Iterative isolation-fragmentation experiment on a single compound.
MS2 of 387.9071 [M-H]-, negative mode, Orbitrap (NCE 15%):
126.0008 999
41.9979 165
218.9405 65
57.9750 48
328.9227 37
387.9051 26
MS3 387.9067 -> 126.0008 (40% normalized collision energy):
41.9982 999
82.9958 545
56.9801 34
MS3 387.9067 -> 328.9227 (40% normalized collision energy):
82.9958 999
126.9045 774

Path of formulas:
C11H7IN3OS2- -(CHNS)-> C10H6IN2OS-
Q: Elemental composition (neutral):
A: C11H8IN3OS2
Q: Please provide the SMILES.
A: O=C(NC(=S)Nc1ccc(I)cn1)c1cccs1
Q: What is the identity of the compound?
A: N-[(5-iodopyridin-2-yl)carbamothioyl]thiophene-2-carboxamide
